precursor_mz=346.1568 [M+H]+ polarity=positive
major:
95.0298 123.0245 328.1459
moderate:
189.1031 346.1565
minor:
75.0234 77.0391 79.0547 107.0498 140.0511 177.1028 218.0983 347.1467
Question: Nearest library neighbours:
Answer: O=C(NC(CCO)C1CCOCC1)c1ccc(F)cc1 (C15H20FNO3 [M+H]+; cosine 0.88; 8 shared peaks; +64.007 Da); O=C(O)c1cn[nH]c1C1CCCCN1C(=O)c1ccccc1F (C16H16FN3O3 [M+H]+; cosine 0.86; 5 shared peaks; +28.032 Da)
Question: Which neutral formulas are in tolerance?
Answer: C18H20FN3O3 (+1.9 ppm), C13H29ClFN3S2 (+5.7 ppm), C14H26ClF2NO4 (-6.7 ppm), C15H24FN3O3S (-7.9 ppm), C16H28NO3PS (-9.4 ppm); 59 CHNOPSFCl formulas within 10 ppm
Question: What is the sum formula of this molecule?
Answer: C18H20FN3O3
Question: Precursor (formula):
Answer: C18H21FN3O3+
Question: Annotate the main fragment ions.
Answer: 328.1459 C18H19FN3O2+, 140.0511 C7H7FNO+, 123.0245 C7H4FO+, 95.0298 C6H4F+, 79.0547 C6H7+
Question: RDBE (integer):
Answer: 10
Question: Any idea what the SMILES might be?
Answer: O=C(NCC1CC(c2nc(C3CC3)no2)CC1O)c1ccc(F)cc1
Question: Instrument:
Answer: Bruker timsTOF Pro 2
Question: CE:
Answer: 20/40/60 eV combined
Question: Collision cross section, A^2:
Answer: 181.7
